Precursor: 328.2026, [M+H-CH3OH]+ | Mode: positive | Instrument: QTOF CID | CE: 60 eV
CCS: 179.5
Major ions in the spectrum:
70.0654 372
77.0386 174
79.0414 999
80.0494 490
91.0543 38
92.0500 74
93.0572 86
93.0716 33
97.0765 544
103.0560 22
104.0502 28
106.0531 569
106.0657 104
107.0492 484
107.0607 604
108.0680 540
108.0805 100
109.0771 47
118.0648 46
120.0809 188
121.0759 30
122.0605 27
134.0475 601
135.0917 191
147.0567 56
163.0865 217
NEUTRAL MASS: 359.2209
PRECURSOR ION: C19H26N3O2+
FRAGMENTS: 134.0475 C7H6N2O+; 108.0680 C6H8N2+; 107.0607 C6H7N2+; 106.0531 C6H6N2+; 79.0414 C5H5N+
DIAGNOSTIC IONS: 70.0654 = pyrrolinium (proline/pyrrolidine immonium)
FORMULA: C20H29N3O3
RDBE: 8
GROUPS: amide, methoxy, pyridine, pyrrolidine
SMILES: COc1cncc(C(=O)N2CC(NC(=O)C3CC(C)C3)C(C)(C)C2)c1C
